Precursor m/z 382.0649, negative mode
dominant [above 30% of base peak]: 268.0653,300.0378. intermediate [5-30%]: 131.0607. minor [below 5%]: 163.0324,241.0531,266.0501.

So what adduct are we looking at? [M-H]-. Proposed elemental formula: C17H14ClN7S. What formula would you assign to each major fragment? 300.0378 C15H11ClN3S-; 268.0653 C15H11ClN3-. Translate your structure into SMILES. Cc1ccc(-n2c(SCc3nnn[nH]3)nnc2-c2cccc(Cl)c2)cc1. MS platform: Bruker timsTOF Pro 2. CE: 40 eV. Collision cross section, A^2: 190.1.
